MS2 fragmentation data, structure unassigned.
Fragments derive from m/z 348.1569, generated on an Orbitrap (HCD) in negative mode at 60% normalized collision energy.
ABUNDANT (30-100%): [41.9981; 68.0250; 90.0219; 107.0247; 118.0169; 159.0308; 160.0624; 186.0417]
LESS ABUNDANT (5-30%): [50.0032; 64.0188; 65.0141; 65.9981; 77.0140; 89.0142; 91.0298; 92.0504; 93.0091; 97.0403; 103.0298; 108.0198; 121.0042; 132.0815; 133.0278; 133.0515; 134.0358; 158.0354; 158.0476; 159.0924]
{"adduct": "[M-H]-", "precursor_ion": "C18H18N7O-", "formula": "C18H19N7O", "rdbe": "13", "groups": "urea; pyridine; piperidine", "smiles": "O=C(Nc1ccc(-n2nccn2)nc1)N1CCC(c2cccnc2)CC1", "name": "4-(pyridin-3-yl)-N-[6-(2H-1,2,3-triazol-2-yl)pyridin-3-yl]piperidine-1-carboxamide"}
